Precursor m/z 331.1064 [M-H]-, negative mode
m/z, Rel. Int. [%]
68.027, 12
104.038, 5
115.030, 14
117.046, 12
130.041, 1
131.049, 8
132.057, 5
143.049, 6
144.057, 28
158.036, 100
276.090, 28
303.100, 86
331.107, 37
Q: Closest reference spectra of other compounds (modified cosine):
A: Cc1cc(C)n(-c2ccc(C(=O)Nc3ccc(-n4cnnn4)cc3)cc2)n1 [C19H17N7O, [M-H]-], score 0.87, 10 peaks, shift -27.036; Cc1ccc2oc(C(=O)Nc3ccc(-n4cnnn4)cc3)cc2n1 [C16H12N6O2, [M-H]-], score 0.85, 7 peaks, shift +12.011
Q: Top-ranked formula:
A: C16H12N8O
Q: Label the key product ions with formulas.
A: 144.057 C8H6N3-; 68.027 C2H2N3-
Q: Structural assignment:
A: O=C(Nc1cccc(-n2cnnn2)c1)c1ccc(-n2cncn2)cc1
Q: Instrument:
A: Bruker timsTOF Pro 2
Q: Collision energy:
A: stepped 20/40/60 eV
Q: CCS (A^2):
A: 181.3
